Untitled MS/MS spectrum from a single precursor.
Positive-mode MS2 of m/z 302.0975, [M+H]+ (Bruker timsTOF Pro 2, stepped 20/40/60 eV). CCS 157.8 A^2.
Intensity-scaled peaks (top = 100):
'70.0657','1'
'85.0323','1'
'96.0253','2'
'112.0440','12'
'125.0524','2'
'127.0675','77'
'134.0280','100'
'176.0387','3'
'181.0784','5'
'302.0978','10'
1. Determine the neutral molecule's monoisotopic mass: 301.0896
2. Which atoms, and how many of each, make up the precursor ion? C12H17FN3O3S+
3. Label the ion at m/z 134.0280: C4H8NO2S+
4. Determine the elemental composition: C12H16FN3O3S
5. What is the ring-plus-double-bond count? 6
6. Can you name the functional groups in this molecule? amide, sulfonamide, pyridine, aryl fluoride
7. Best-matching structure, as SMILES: CN(C(=O)CCN1CCCS1(=O)=O)c1ncccc1F
